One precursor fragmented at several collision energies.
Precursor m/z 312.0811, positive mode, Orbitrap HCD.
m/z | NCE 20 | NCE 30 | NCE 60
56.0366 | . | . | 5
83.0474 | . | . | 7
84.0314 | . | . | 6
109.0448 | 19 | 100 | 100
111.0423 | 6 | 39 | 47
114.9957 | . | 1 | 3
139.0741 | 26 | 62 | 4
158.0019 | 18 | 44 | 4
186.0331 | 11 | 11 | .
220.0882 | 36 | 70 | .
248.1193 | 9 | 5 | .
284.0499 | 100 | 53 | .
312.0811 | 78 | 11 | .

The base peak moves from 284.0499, C11H11FN3O3S+, at the lowest energy to 109.0448, C7H6F+, at the highest.
Q: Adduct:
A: [M+H]+
Q: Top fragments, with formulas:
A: 284.0499 C11H11FN3O3S+, 186.0331 C6H8N3O2S+, 158.0019 C4H4N3O2S+, 139.0741 C6H9N3O+, 111.0423 C4H5N3O+, 109.0448 C7H6F+
Q: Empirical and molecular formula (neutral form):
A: C13H14FN3O3S
Q: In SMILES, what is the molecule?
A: CCOc1ncc(NS(=O)(=O)Cc2ccccc2F)cn1
Q: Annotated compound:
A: N-(2-ethoxypyrimidin-5-yl)-1-(2-fluorophenyl)methanesulfonamide
